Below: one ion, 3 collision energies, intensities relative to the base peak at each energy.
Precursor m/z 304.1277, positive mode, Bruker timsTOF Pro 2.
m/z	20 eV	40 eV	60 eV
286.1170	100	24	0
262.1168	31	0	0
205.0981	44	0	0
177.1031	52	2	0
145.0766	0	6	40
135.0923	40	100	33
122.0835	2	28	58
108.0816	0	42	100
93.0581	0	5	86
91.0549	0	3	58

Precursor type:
[M+H]+
MS2 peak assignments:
286.1170 C13H15F3N3O+, 262.1168 C11H15F3N3O+, 205.0981 C11H13N2O2+, 122.0835 C7H10N2+
What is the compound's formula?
C13H16F3N3O2
Can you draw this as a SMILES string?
CC(=O)Nc1ccc(C)cc1NCC(=O)NCC(F)(F)F
